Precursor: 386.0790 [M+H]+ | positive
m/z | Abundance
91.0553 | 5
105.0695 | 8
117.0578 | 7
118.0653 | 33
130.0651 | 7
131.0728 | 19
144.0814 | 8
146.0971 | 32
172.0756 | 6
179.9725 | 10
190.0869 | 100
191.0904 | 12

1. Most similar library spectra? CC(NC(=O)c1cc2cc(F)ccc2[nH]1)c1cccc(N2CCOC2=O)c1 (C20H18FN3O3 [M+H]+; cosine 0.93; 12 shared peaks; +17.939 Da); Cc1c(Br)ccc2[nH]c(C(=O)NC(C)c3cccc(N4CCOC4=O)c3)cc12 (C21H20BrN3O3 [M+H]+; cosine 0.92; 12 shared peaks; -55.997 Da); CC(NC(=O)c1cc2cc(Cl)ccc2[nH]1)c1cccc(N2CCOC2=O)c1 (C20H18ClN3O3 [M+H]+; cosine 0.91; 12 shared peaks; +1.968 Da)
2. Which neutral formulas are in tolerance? C16H14F3N3O3S (+2.4 ppm), C14H11N9O3S (+3.0 ppm), C10H16FN5O8S (+3.5 ppm), C17H21FNO2PS2 (-4.7 ppm); 174 CHNOPSFCl formulas within 10 ppm
3. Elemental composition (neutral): C16H14F3N3O3S
4. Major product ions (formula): 179.9725 C5HF3NOS+; 172.0756 C11H10NO+; 131.0728 C9H9N+; 130.0651 C9H8N+; 118.0653 C8H8N+; 117.0578 C8H7N+; 105.0695 C8H9+
5. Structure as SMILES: C1CN(c2cccc(C(C)NC(=O)c3csc(C(F)(F)F)n3)c2)C(=O)O1
6. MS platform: Bruker timsTOF Pro 2
7. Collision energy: 40 eV
8. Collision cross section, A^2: 192.8
